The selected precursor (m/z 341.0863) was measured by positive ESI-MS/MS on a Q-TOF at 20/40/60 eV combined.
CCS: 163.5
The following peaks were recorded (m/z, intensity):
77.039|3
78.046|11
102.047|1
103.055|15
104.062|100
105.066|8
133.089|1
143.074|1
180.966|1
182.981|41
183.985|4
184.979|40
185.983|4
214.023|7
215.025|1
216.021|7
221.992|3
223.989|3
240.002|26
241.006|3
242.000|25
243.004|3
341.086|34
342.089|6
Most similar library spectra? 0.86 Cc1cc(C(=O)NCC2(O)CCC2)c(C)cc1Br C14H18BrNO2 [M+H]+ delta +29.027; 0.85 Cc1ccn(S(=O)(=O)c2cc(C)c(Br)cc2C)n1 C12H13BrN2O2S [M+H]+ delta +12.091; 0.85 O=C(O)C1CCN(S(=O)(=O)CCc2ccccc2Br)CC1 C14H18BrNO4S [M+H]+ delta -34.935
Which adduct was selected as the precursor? [M+H]+
Which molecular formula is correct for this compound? C15H21BrN2O2
The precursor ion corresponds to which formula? C15H22BrN2O2+
Which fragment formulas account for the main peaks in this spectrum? 240.002 C10H11BrNO+, 182.981 C8H8Br+, 104.062 C8H8+
Degrees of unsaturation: 6
Best-matching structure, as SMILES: CN(CCc1ccc(Br)cc1)C(=O)NCC1CCOC1
